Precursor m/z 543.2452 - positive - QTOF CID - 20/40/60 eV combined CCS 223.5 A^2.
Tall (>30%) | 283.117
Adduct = [2M+Na]+
Neutral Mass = 260.1273
Formula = C13H16N4O2
